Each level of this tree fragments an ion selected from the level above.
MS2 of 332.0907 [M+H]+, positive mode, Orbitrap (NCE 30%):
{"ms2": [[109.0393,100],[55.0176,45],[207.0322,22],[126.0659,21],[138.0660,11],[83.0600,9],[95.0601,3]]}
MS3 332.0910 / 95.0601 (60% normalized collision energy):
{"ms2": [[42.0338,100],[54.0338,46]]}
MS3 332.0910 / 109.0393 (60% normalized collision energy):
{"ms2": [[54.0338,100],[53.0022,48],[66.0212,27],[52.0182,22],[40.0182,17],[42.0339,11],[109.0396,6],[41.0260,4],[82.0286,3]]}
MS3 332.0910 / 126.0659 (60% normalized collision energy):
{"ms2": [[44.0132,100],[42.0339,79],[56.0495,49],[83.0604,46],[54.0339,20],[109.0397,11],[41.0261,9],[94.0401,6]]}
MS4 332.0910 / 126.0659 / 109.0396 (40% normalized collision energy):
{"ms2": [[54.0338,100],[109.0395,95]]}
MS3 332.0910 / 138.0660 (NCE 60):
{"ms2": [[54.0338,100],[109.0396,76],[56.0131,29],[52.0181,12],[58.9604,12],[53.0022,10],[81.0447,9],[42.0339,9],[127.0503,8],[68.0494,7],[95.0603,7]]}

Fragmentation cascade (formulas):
C15H15ClN5O2+, minus C10H10ClN3O gives C5H5N2O+
C15H15ClN5O2+, minus C10H7ClN2O gives C5H8N3O+, minus H3N gives C5H5N2O+
C15H15ClN5O2+, minus C9H7ClN2O gives C6H8N3O+
Q: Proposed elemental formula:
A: C15H14ClN5O2
Q: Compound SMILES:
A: Cn1nccc1C(=O)NCCc1nc(-c2cccc(Cl)c2)no1
